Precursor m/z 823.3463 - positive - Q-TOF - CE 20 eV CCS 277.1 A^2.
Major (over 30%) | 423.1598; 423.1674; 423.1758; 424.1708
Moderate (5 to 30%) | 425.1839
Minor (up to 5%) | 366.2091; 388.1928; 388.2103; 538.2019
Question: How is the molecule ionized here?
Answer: [2M+Na]+
Question: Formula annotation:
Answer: C22H25FN2O4
Question: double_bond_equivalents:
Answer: 11
